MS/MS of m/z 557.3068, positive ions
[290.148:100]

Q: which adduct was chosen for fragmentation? [2M+Na]+. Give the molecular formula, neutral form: C13H21N3O3. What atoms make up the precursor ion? C26H42N6NaO6+. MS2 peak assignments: 290.148 C13H21N3NaO3+. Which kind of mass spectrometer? Bruker timsTOF Pro 2. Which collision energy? 20/40/60 eV combined. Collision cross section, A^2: 230.1.
